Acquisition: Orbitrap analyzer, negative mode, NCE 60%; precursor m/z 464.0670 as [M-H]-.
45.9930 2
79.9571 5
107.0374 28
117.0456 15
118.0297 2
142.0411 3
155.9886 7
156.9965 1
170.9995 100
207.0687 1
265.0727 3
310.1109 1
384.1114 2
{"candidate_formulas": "C21H15N5O6S (-0.1 ppm), C13H16F5N5O6S (+0.3 ppm), C15H20ClF4N3O5S (-1.2 ppm), C11H22ClFN7O6PS (-4.2 ppm), C26H21Cl2NOS (+4.7 ppm); 186 CHNOPSFCl formulas within 5 ppm", "formula": "C21H15N5O6S", "fragments": "155.9886 C6H4O3S-, 79.9571 O3S-", "diagnostic_ions": "79.9571 = SO3 radical anion", "smiles": "O=c1c(N=Nc2ccc(S(=O)(=O)O)cc2)c(-c2ccc([N+](=O)[O-])cc2)[nH]n1-c1ccccc1", "name": "PHPS1"}
